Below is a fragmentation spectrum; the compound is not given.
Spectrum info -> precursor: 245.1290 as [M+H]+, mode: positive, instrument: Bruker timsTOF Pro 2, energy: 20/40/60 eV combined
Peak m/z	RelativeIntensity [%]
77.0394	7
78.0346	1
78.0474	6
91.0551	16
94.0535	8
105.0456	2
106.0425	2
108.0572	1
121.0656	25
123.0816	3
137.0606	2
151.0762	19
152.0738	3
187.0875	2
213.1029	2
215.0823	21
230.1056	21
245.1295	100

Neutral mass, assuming [M+H]+: 245.1290 - 1.0073 = 244.1217 Da.
Formula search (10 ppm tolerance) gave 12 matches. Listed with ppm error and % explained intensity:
C14H16N2O2 +2.2 ppm, 98%
C11H17FN2O3 -2.4 ppm, 98%
C7H13FN8O +8.6 ppm, 98%
Coverage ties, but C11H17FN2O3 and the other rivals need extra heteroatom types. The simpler C14H16N2O2 is right (+2.2 ppm; RDBE 8).
Fragment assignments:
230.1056 C13H14N2O2+, loss of a methyl radical (CH3)
215.0823 C12H11N2O2+, loss of C2H6
151.0762 C9H11O2+, loss of C5H6N2
121.0656 C8H9O+, loss of C6H8N2O
91.0551 C7H7+, loss of C7H10N2O2; benzyl/tropylium
Fragment-to-structure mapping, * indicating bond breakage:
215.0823 *Oc1ccc(O*)c(CNc2cccnc2)c1
151.0762 *Cc1cc(OC)ccc1OC
We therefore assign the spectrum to COc1ccc(OC)c(CNc2cccnc2)c1, a compound of formula C14H16N2O2.
